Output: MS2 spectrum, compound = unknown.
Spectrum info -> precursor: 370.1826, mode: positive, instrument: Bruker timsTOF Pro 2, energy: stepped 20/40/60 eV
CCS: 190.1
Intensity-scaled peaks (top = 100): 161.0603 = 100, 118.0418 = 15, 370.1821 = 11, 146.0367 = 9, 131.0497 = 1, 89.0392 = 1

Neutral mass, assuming [M+H]+: 370.1826 - 1.0073 = 369.1753 Da.
Mass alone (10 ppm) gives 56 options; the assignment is C22H24FNO3, error +3.5 ppm, RDBE 11.
Taking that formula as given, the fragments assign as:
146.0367 C9H6O2+, loss of C13H19FNO
118.0418 C8H6O+, loss of C14H19FNO2
Annotation: COc1ccc2oc(CN3CCC(CO)(Cc4ccc(F)cc4)C3)cc2c1, C22H24FNO3
